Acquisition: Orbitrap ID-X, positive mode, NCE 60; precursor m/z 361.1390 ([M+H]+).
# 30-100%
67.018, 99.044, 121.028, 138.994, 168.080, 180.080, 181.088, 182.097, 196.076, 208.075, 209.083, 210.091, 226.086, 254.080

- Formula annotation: C18H20N2O6
- Compound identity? nitrendipine
- Best-matching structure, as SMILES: CCOC(=O)C1=C(C)NC(C)=C(C(=O)OC)C1c1cccc([N+](=O)[O-])c1
